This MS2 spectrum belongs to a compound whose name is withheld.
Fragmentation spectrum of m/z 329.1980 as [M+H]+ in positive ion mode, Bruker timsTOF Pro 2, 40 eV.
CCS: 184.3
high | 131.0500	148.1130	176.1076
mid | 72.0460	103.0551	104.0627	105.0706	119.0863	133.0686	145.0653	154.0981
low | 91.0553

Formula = C18H24N4O2
Smiles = c1cc(C(=O)N(C)C)ccc1C(C)NC1CC(O)C1n1cccn1
